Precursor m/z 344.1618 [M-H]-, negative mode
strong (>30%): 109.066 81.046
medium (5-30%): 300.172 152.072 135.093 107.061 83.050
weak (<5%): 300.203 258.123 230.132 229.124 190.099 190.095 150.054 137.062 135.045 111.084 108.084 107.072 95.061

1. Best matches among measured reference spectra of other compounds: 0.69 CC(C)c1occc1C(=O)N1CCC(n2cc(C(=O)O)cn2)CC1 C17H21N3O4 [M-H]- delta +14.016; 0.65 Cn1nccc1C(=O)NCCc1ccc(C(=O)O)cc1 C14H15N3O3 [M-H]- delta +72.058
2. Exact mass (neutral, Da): 345.1689
3. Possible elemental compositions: C18H23N3O4 (+0.6 ppm), C10H27N5O6S (+2.5 ppm), C16H28NO5P (-4.2 ppm), C10H28ClN7O2S (-6.7 ppm); 48 CHNOPSFCl formulas within 10 ppm
4. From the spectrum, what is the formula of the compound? C18H23N3O4
5. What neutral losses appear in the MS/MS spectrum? CO2 (carbon dioxide) to 300.172
6. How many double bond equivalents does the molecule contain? 9
7. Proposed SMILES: Cc1c(C(=O)O)cnn1C1CCN(C(=O)c2occc2C(C)C)CC1
8. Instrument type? Bruker timsTOF Pro 2
9. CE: 40 eV
10. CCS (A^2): 201.0
